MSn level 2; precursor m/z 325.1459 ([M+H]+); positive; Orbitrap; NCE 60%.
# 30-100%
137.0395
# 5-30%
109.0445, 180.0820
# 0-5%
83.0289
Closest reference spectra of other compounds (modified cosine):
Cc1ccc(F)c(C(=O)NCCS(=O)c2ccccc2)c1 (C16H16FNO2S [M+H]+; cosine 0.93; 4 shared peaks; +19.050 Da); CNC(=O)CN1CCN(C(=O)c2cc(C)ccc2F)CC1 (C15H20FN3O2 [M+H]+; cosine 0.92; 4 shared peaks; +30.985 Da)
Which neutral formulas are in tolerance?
C18H17FN4O (0.0 ppm), C11H25N4O3PS (+0.4 ppm), C18H25FS2 (+1.4 ppm), C10H21FN6O3S (+2.0 ppm), C21H16N4 (+3.5 ppm); 22 CHNOPSFCl formulas within 5 ppm
Molecular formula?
C18H17FN4O
Major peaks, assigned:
180.0820 C10H11FNO+, 137.0395 C8H6FO+, 109.0445 C7H6F+
Is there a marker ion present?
109.0445 = fluorobenzyl
Annotation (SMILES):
Cc1cccc(C(=O)NCCn2cc(-c3ccccc3)nn2)c1F
